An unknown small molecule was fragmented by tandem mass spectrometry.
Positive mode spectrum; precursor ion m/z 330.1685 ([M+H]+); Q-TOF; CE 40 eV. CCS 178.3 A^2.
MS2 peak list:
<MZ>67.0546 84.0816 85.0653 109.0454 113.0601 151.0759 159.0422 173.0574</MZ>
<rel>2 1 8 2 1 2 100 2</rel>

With [M+H]+ as the ion type, we get M = 330.1685 - 1.0073 = 329.1612.
37 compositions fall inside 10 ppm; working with C17H22F3NO2 (+2.9 ppm; RDBE 6).
Assign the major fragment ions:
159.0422 C8H6F3+, loss of C9H17NO2
85.0653 C5H9O+, loss of C12H14F3NO
Substructure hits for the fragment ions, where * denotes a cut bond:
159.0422 *C(*)c1cccc(C(F)(F)F)c1
85.0653 *C1CCOCC1
The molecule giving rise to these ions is CCCC(NC(=O)C1CCOCC1)c1cccc(C(F)(F)F)c1 (C17H22F3NO2).
